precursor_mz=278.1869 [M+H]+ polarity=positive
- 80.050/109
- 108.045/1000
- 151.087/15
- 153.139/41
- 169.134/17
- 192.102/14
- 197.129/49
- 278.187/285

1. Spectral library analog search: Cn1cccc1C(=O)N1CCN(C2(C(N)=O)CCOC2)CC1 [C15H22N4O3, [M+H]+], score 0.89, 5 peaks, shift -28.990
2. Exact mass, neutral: 277.1790
3. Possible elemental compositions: C12H24FN3O3 (-2.0 ppm), C15H23N3O2 (+2.2 ppm), C13H28NO3P (-3.8 ppm), C10H24ClN7 (+5.2 ppm), C8H20FN9O (+7.7 ppm); 7 CHNOPSFCl formulas within 10 ppm
4. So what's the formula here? C15H23N3O2
5. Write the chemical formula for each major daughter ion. 197.129 C10H17N2O2+; 153.139 C9H17N2+; 108.045 C6H6NO+; 80.050 C5H6N+
6. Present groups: amide, alcohol, tertiary amine, piperazine
7. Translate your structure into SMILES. Cn1cccc1C(=O)N1CCN(C2CCCC2O)CC1
8. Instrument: Bruker timsTOF Pro 2
9. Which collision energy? 20/40/60 eV combined
10. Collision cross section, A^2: 168.3
